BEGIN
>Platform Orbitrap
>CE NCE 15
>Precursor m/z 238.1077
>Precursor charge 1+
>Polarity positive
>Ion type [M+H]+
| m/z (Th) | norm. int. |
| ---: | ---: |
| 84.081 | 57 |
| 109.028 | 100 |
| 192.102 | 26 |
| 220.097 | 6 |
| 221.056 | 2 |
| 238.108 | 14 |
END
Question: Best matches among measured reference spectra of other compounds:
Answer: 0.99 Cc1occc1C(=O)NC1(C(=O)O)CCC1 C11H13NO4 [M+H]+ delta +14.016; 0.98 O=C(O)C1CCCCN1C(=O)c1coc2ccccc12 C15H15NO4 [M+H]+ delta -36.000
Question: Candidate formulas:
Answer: C12H15NO4 (+1.3 ppm), C10H17F2NOS (+2.2 ppm), C9H16FNO5 (-3.5 ppm), C7H16ClN5O2 (+4.9 ppm); 5 CHNOPSFCl formulas within 5 ppm
Question: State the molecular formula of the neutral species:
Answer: C12H15NO4
Question: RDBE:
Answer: 6
Question: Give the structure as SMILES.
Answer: Cc1occc1C(=O)NC1(C(=O)O)CCCC1
